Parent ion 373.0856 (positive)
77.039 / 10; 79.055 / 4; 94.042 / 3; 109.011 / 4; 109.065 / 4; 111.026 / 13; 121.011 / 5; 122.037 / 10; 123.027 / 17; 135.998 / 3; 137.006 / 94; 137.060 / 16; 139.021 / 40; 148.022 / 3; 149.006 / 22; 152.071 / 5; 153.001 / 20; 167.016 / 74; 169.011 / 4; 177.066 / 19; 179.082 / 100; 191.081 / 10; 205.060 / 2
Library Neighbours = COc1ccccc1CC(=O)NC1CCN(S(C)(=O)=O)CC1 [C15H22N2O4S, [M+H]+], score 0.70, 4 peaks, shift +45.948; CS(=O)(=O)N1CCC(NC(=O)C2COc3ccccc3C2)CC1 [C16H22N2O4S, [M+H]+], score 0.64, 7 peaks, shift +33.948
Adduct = [M+H]+
Candidate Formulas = C18H16N2O5S (+0.9 ppm), C12H18F2N2O7S (-5.3 ppm), C12H14F2N8S2 (+8.7 ppm); 165 CHNOPSFCl formulas within 10 ppm
Formula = C18H16N2O5S
Fragments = 179.082 C9H11N2O2+; 167.016 C8H7O2S+; 137.006 C7H5OS+
Smiles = c1cccc(SCc2nc(-c3ccc(OC)c(OC)c3)no2)c1C(=O)O
Instrument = Bruker timsTOF Pro 2
Collision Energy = 40 eV
Ccs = 185.2
